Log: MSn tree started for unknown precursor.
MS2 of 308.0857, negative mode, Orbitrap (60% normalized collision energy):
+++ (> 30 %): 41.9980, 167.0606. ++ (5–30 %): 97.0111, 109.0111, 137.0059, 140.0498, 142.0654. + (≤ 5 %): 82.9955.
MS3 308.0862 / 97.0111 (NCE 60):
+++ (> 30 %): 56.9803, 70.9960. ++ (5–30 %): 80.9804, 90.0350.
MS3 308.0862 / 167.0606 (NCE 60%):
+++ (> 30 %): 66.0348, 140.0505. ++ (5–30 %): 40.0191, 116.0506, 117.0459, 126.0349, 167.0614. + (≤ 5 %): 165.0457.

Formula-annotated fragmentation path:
C17H14N3OS-, minus C12H9N3O gives C5H5S-
C17H14N3OS-, minus C6H7NOS gives C11H7N2-
Question: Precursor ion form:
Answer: [M-H]-
Question: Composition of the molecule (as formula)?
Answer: C17H15N3OS
Question: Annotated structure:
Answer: Cc1ccsc1C=NNC(=O)c1ccc(-n2cccc2)cc1
